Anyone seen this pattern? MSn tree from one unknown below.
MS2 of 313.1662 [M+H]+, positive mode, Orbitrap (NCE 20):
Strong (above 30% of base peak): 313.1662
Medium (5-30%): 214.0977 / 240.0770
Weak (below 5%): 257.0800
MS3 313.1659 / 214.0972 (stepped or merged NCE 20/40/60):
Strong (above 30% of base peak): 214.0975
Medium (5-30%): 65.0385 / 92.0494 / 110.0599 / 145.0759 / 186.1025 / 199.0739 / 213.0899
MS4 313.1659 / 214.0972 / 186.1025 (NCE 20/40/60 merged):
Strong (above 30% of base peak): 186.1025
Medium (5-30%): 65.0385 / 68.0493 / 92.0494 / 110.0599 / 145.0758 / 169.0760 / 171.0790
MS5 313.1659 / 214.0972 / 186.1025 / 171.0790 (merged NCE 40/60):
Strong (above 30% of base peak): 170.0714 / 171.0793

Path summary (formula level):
C17H21N4O2+, minus C5H9NO gives C12H12N3O+, minus CO gives C11H12N3+, minus CH3 gives C10H9N3+
Question: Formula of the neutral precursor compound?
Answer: C17H20N4O2
Question: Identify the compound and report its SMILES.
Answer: CCC(C)NC(=O)c1cc2c(=O)n3cccc(C)c3nc2n1C
